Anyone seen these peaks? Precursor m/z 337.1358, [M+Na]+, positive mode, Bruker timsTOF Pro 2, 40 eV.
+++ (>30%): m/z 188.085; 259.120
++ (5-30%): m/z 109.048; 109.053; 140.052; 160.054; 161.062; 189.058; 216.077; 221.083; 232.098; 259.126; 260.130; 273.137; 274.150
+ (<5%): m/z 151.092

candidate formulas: C15H23FN2O2S (+0.5 ppm), C15H20F6 (-1.1 ppm), C12H25Cl2FN4 (+8.1 ppm), C9H22N4O8 (+9.0 ppm); 39 CHNOPSFCl formulas within 10 ppm
formula: C15H23FN2O2S
precursor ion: C15H23FN2NaO2S+
rdbe: 5
groups: urea; benzene ring; aryl fluoride
smiles: Cc1cc(C(C)NC(=O)NC(C)CS(C)=O)cc(C)c1F
